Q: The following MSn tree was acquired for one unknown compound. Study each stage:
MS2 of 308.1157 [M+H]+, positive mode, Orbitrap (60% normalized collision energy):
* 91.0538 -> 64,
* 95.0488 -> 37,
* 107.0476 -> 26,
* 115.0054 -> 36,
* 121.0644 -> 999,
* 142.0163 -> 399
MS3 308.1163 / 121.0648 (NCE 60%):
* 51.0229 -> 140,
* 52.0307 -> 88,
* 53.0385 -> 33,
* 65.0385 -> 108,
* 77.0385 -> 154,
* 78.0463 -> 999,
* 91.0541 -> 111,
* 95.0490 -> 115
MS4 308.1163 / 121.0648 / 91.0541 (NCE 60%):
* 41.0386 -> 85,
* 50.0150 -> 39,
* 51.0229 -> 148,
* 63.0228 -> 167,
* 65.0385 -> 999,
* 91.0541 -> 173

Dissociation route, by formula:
C15H19ClN3O2+, minus C7H10ClN3O gives C8H9O+, minus CH2O gives C7H7+
1. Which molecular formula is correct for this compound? C15H18ClN3O2
2. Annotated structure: COc1ccc(CC(C)(O)CNc2ncc(Cl)cn2)cc1
